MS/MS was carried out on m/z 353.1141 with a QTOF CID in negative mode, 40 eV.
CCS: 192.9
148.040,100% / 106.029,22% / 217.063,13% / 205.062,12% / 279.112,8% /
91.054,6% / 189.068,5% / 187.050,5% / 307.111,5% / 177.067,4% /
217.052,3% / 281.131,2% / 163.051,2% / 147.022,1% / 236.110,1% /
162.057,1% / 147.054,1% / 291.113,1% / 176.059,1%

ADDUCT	[M-H]-
NEUTRAL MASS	354.1216
FORMULA	C19H18N2O5
FRAGMENTS	217.063 C11H9N2O3-, 148.040 C8H6NO2-, 106.029 C6H4NO-
SMILES	O=C(O)CN(CCc1ccccc1)C(=O)c1ccc2c(c1)NC(=O)CO2
